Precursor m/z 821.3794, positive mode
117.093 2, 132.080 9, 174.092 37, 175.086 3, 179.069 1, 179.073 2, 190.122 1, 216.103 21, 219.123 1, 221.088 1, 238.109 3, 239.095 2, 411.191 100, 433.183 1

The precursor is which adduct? [2M+H]+
What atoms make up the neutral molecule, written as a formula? C23H26N2O5
Note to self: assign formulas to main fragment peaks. 411.191 C23H27N2O5+, 216.103 C13H14NO2+, 175.086 C10H11N2O+, 174.092 C11H12NO+, 132.080 C9H10N+
Putative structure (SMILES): CC(=O)N1CCc2ccccc2C1CC(=O)NCCc1ccc(OCC(=O)O)cc1
Which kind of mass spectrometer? Bruker timsTOF Pro 2
Energy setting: 20/40/60 eV combined
CCS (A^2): 267.0
